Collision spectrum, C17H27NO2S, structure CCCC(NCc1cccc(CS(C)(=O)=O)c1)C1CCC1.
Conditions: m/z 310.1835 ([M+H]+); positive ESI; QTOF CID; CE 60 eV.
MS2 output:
69.0703 2 C5H9+
77.0392 7 C6H5+
78.0469 45 C6H6+
91.0547 7 C7H7+
103.0546 49 C8H7+
104.0625 100 C8H8+
119.0496 12
120.0811 2 C8H10N+
